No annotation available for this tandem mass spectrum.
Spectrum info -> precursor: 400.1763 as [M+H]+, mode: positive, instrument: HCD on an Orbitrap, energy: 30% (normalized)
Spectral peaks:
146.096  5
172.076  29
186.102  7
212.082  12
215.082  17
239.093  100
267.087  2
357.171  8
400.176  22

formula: C23H21N5O2
smiles: Cc1nc(-c2ccccc2)cc2nn(CC(=O)N3CCCc4ccccc43)c(=O)n12
